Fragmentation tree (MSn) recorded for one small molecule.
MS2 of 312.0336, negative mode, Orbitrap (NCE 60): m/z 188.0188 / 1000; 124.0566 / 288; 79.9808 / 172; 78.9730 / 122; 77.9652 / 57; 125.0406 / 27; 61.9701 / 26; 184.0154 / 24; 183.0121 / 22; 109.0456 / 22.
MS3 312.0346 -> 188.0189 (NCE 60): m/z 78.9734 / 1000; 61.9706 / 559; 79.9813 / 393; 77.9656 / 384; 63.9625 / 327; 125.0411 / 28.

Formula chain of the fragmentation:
C13H11FNO5S- -(C6H4O3)-> C7H7FNO2S-
Q: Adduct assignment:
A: [M-H]-
Q: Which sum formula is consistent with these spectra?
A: C13H12FNO5S
Q: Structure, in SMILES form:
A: c1(S(=O)(=O)NCc2ccc(C(=O)O)o2)ccc(F)cc1C
